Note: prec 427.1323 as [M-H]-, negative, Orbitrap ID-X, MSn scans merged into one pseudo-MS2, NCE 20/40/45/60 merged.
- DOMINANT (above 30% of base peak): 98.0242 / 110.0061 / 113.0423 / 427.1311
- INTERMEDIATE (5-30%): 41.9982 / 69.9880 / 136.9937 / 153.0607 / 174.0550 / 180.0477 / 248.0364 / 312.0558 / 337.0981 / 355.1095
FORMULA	C22H24N2O5S
SMILES	CCOC(=O)c1c(CC(C)C)csc1NC(=O)c1cccc(N2C(=O)CCC2=O)c1
NAME	ethyl 2-[[3-(2,5-dioxopyrrolidin-1-yl)benzoyl]amino]-4-(2-methylpropyl)thiophene-3-carboxylate
